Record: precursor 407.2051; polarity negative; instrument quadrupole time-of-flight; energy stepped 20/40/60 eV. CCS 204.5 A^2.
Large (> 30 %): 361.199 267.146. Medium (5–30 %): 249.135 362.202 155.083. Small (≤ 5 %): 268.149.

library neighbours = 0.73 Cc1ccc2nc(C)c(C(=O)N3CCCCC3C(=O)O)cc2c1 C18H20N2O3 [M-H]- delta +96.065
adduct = [M+HCOO]-
formula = C17H26N6O3
rdbe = 8
smiles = C1COCCC1C(NC(=O)NCc1c[nH]nc1C)c1nc(C(C)C)no1
